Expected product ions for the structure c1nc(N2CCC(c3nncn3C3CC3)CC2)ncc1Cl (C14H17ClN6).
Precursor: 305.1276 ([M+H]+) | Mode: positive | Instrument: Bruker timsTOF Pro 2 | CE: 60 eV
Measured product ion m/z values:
[96.056,64] "C4H6N3+",
[108.056,13] "C5H6N3+",
[112.990,26] "C4H2ClN2+",
[142.017,25] "C5H5ClN3+",
[154.017,41] "C6H5ClN3+",
[156.033,10] "C6H7ClN3+",
[168.033,100] "C7H7ClN3+",
[179.026,11] "C8H6ClN3+",
[180.033,29] "C8H7ClN3+",
[192.032,11],
[194.049,64] "C9H9ClN3+",
[249.066,12] "C10H10ClN6+"
